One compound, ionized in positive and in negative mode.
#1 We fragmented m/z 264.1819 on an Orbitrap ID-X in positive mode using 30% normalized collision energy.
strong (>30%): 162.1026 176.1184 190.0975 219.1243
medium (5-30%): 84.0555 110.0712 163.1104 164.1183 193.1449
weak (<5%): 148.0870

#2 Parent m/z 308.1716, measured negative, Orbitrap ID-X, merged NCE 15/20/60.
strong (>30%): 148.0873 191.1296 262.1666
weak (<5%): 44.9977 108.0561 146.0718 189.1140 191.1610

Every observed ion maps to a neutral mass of 263.1746 from 264.1819 as [M+H]+, 263.1734 from 308.1716 as [M+HCOO]-.
Which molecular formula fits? C13H21N5O
Formula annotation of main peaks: from the [M+HCOO]- precursor, 262.1666 C13H20N5O-; 191.1296 C10H15N4-; 148.0873 C8H10N3-
Which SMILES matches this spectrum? n1c(C2CN(C(=O)NCC)CC2C2CC2)n[nH]c1C
